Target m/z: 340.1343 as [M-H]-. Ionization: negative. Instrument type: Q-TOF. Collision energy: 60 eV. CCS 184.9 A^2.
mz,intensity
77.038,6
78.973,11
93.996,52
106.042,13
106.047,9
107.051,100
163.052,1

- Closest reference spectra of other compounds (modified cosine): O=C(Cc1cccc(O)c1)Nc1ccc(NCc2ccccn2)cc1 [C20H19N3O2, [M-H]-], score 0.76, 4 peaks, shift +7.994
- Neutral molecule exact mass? 341.1409
- From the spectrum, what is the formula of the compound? C15H23N3O4S
- What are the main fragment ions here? 107.051 C7H7O-, 106.042 C5H4N3-, 93.996 CH4NO2S-, 78.973 HNO2S-, 77.038 C6H5-
- Putative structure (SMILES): Cc1ccc(OCCNC(=O)N2CCN(S(C)(=O)=O)CC2)cc1
